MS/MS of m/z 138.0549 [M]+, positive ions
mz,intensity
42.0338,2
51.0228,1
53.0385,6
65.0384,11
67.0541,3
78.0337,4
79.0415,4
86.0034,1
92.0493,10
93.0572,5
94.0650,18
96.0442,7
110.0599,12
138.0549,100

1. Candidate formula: C7H8NO2+
2. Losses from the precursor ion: CO (carbon monoxide) to 110.0599; CO2 (carbon dioxide) to 94.0650; CH2O2 (formic acid (or H2O + CO)) to 92.0493
3. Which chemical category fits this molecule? Pyridinecarboxylic acids and derivatives
4. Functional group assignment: carboxylic acid, pyridine
5. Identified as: Trigonelline
6. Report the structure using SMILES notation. C[n+]1cccc(C(=O)O)c1
7. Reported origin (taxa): Coffea arabica, Schumanniophyton magnificum, Pisum sativum, among others
8. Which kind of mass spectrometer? Orbitrap ID-X
9. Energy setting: NCE 20/60 merged
